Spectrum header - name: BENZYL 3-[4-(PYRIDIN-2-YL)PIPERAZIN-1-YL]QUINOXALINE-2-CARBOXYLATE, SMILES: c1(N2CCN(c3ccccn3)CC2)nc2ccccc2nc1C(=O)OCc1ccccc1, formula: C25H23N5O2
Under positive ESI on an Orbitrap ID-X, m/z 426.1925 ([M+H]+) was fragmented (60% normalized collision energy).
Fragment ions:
TALL [over 30%]:
91.054 [C7H7+]
MEDIUM [5 to 30%]:
121.076 [C7H9N2+] / 145.076 [C9H9N2+] / 196.087 [C12H10N3+] / 119.060 [C7H7N2+] / 211.124
SHORT [up to 5%]:
133.076 [C8H9N2+] / 65.038
